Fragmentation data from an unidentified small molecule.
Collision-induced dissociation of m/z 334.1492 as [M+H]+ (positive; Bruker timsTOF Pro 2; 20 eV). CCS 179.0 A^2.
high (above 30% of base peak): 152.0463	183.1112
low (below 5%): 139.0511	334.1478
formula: C13H18F3N5O2
smiles: COc1nccc(NC(=O)N2CCN(C(C)C(F)(F)F)CC2)n1
